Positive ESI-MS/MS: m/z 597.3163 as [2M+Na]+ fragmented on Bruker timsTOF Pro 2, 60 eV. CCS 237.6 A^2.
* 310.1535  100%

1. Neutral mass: 287.1634
2. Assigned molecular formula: C16H21N3O2
